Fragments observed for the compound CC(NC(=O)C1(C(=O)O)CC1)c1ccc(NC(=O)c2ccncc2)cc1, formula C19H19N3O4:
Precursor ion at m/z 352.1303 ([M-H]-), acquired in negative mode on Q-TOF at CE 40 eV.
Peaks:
mz:78.0343 int:32 (C5H4N-) / mz:84.0445 int:28 (C4H6NO-) / mz:110.0597 int:5 (C6H8NO-) / mz:128.0350 int:29 (C5H6NO3-) / mz:144.0458 int:4 (C9H6NO-) / mz:169.0761 int:4 (C11H9N2-) / mz:187.0873 int:48 (C11H11N2O-) / mz:197.0717 int:69 (C12H9N2O-) / mz:223.0877 int:100 (C14H11N2O-) / mz:292.1093 int:4 (C17H14N3O2-) / mz:308.1408 int:8 (C18H18N3O2-)
Ion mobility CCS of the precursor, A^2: 199.8
